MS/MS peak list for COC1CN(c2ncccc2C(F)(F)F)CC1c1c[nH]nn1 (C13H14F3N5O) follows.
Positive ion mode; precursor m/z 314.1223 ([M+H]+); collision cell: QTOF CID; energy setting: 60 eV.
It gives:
- ABUNDANT (>30%): 80.050 [C5H6N+], 128.031, 140.031, 146.022 [C6H3F3N+], 167.046, 173.052, 186.059, 187.059
CCS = 160.4
